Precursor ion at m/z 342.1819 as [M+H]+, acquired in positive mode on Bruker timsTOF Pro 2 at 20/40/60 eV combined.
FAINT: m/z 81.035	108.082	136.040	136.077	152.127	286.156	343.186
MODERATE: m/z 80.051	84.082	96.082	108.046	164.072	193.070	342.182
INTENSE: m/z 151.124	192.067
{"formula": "C19H23N3O3", "smiles": "CCC(=O)Nc1ccc(O)c(C(=O)N2CCC(n3cccc3)CC2)c1"}
